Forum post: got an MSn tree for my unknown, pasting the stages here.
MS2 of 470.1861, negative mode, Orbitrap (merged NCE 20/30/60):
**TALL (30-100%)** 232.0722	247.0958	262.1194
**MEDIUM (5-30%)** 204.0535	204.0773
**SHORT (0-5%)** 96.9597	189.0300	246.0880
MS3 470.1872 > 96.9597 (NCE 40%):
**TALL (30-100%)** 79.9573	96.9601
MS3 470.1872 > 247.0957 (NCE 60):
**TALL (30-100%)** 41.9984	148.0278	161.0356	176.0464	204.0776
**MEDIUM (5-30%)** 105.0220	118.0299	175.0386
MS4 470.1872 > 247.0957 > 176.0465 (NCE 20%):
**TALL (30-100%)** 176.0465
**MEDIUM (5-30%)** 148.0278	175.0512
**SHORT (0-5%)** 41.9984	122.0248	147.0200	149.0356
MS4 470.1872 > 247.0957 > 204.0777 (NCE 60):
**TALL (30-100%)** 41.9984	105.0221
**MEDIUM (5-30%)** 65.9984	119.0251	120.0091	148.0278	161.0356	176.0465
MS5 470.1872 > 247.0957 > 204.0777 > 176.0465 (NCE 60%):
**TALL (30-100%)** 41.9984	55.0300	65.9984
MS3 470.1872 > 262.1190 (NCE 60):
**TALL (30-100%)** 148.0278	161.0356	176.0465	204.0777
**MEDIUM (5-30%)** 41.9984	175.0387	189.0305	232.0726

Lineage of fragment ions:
C23H28N5O4S- -(C11H15N2OS)-> C12H13N3O3- -(C2H3O)-> C10H10N3O2- -(C2H4)-> C8H6N3O2-
C23H28N5O4S- -(C10H12N2OS)-> C13H16N3O3-
1. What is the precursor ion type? [M-H]-
2. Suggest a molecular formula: C23H29N5O4S
3. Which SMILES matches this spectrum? CCN(Cc1nc2cc(OC)c(OC)cc2c(=O)[nH]1)C(=O)NCCN1CCc2sccc2C1
